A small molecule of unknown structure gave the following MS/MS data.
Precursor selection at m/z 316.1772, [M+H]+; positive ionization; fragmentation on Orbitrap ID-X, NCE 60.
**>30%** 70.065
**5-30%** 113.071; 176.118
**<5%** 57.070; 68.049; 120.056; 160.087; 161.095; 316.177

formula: C16H21N5O2
smiles: CC(C)(C)c1cn2nc(C(=O)N3CCCC3C(N)=O)ccc2n1
name: 1-{2-tert-butylimidazo[1,2-b]pyridazine-6-carbonyl}pyrrolidine-2-carboxamide
